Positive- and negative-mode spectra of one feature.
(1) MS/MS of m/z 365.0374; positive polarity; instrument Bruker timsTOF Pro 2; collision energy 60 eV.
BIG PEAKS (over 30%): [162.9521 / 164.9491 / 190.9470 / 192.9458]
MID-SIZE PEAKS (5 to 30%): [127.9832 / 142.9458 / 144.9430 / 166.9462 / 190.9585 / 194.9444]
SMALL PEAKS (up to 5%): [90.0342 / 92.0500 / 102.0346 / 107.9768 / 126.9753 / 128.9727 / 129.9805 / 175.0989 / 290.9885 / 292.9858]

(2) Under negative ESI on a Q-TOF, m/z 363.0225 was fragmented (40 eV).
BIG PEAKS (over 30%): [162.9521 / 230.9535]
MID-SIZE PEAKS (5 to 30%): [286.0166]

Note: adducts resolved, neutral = 364.0301 from 365.0374 as [M+H]+; 364.0298 from 363.0225 as [M-H]-.
Formula	C16H11Cl2FN4O
Fragments	from the [M+H]+ precursor, 190.9470 C7H2Cl2FO+; 162.9521 C6H2Cl2F+; 127.9832 C6H2ClF+; 126.9753 C6HClF+
Smiles	c1ccccc1-n1nc(C)nc1NC(=O)c1cc(F)c(Cl)cc1Cl
